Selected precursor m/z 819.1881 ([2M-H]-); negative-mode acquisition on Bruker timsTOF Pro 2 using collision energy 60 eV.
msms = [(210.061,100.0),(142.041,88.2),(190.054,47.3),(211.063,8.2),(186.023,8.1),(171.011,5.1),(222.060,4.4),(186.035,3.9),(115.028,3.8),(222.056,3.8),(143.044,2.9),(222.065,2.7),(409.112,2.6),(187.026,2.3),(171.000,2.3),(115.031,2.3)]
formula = C16H16F2N6O3S
fragments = 186.023 C7H8NO3S-
smiles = COc1ccc(S(=O)(=O)N2CC(Nc3ccc4nnc(C(F)F)n4n3)C2)cc1
